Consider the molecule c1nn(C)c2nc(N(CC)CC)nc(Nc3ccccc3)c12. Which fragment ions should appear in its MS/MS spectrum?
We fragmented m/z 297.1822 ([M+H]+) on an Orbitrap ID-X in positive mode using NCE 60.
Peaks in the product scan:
moderate (5-30%): [252.1239 / 269.1506]
intense (30-100%): [148.0616 / 199.0976 / 224.0928 / 239.1036 / 241.1193 / 253.1192]
